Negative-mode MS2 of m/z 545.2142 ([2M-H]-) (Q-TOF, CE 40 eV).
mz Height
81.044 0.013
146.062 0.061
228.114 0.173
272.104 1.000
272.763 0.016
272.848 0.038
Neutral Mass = 273.1113
Formula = C14H15N3O3
Precursor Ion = C28H29N6O6-
Fragments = 272.104 C14H14N3O3-, 228.114 C13H14N3O-, 146.062 C9H8NO-
Smiles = Cn1nccc1C(=O)NCCc1ccc(C(=O)O)cc1
